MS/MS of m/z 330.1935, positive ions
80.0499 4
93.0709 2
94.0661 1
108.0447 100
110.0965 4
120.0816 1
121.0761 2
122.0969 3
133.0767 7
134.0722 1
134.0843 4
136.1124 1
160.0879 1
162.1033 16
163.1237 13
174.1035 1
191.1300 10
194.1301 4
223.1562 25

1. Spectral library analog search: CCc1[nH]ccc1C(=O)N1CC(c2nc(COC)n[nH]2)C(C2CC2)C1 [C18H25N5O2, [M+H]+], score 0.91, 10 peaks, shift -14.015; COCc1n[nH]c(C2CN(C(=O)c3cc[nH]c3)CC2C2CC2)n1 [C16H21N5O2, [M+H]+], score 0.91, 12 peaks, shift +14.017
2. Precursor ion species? [M+H]+
3. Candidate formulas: C11H29Cl2N7 (+0.2 ppm), C17H23N5O2 (+3.2 ppm), C9H28ClN9S (-4.5 ppm), C12H29FN3O4P (-5.3 ppm); 25 CHNOPSFCl formulas within 10 ppm
4. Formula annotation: C17H23N5O2
5. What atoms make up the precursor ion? C17H24N5O2+
6. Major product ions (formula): 223.1562 C11H19N4O+, 191.1300 C10H15N4+, 163.1237 C10H15N2+, 162.1033 C9H12N3+, 133.0767 C8H9N2+, 110.0965 C7H12N+, 108.0447 C6H6NO+, 80.0499 C5H6N+
7. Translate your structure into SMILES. COCc1n[nH]c(C2CN(C(=O)c3cc[nH]c3C)CC2C2CC2)n1
8. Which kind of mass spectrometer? Bruker timsTOF Pro 2
9. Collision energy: 40 eV
10. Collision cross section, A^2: 179.8
